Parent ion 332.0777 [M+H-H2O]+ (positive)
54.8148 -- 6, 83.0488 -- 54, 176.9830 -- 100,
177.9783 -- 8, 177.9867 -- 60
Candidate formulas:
C17H19NO3S2 (+1.0 ppm), C16H15NO8 (+3.5 ppm), C14H12FN5O5 (-3.6 ppm), C14H17F2NO5S (+4.1 ppm), C9H20FN3O6S2 (+9.3 ppm); 97 CHNOPSFCl formulas within 10 ppm
What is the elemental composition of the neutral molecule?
C14H17F2NO5S
Give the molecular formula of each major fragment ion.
176.9830 C6H3F2O2S+; 83.0488 C5H7O+
Which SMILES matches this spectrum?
O=C(O)C(CNS(=O)(=O)c1cccc(F)c1F)C1CCOCC1
MS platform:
Bruker timsTOF Pro 2
CE:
40 eV
Collision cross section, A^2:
163.9
